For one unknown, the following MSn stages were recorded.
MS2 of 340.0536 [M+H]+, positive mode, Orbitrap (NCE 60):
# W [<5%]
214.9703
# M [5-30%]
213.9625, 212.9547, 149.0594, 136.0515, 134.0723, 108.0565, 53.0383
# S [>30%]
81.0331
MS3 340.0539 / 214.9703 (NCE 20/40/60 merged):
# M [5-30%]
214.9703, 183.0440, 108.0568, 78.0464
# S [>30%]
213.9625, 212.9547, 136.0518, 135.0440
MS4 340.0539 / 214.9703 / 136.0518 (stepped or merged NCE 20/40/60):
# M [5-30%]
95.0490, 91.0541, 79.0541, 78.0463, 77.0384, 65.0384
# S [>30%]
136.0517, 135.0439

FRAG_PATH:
C15H19BrNO3+, minus C7H11NO gives C8H8BrO2+
formula: C15H18BrNO3
smiles: CCOc1c(CNCc2ccco2)cc(Br)cc1OC
